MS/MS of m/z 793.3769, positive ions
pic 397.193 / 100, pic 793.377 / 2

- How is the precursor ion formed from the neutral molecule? [2M+H]+
- Formula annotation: C23H25FN2O3
- rdbe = 12
- Instrument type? Bruker timsTOF Pro 2
- Collision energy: 20 eV
- CCS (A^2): 266.1
